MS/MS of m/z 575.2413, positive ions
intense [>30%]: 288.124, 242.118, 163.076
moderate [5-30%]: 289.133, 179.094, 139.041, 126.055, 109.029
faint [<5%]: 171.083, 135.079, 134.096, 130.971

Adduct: [2M+H]+
Formula: C16H17NO4
Precursor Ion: C32H35N2O8+
Fragments: 288.124 C16H18NO4+; 242.118 C15H16NO2+; 163.076 C10H11O2+; 135.079 C9H11O+; 134.096 C9H12N+; 126.055 C6H8NO2+; 109.029 C6H5O2+
Groups: carboxylic acid; amide; benzene ring; furan
Smiles: OC(=O)C(NC(=O)c1ccc(C)o1)c1ccc(C)c(C)c1
Instrument: Bruker timsTOF Pro 2
Collision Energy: 40 eV
Ccs: 238.8
